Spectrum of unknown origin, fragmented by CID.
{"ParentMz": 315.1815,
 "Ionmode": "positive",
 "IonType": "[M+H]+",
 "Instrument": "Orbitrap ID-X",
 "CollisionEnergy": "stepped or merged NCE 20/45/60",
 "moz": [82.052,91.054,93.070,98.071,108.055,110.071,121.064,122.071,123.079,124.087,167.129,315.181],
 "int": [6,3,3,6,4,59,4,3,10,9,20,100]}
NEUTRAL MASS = 314.1743
PRECURSOR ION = C17H23N4O2+
FRAGMENTS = 167.129 C8H15N4+; 124.087 C6H10N3+; 123.079 C6H9N3+; 121.064 C8H9O+; 110.071 C5H8N3+; 108.055 C5H6N3+; 98.071 C4H8N3+; 82.052 C4H6N2+
FORMULA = C17H22N4O2
RDBE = 9
GROUPS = amide, aniline nitrogen, benzene ring, piperazine, imidazole
SMILES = Cc1ccc(OCC(=O)N2CCN(c3nccn3C)CC2)cc1
